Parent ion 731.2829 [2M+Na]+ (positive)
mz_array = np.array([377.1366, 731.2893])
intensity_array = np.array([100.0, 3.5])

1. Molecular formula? C22H18N4O
2. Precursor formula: C44H36N8NaO2+
3. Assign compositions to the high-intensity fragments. 377.1366 C22H18N4NaO+
4. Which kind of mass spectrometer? Bruker timsTOF Pro 2
5. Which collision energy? 20 eV
6. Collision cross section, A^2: 266.5
